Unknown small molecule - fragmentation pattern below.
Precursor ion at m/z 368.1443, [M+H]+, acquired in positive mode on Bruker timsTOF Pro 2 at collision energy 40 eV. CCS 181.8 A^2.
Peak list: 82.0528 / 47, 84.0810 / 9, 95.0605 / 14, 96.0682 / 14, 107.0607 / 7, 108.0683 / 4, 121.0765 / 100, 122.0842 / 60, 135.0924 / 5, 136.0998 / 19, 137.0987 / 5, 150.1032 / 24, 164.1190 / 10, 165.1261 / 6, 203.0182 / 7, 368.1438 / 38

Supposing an [M+H]+ ion, M works out to 368.1443 - 1.0073 = 367.1370 Da.
88 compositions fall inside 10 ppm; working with C17H22FN3O3S (+1.2 ppm; RDBE 8).
Subformula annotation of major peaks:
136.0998 C8H12N2+, loss of C9H11FNO3S
122.0842 C7H10N2+, loss of C10H13FNO3S
121.0765 C7H9N2+, loss of C10H14FNO3S
96.0682 C5H8N2+, loss of C12H15FNO3S
82.0528 C4H6N2+, loss of C13H17FNO3S
Annotated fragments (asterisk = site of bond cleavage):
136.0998 *CC1CCc2nccn2C1
122.0842 *C1CCc2nccn2C1
121.0765 *C1CCc2nccn2C1
Identification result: 3-fluoro-N-({5H,6H,7H,8H-imidazo[1,2-a]pyridin-6-yl}methyl)-4-methoxy-N,2-dimethylbenzene-1-sulfonamide (C17H22FN3O3S) with SMILES COc1ccc(S(=O)(=O)N(C)CC2CCc3nccn3C2)c(C)c1F.
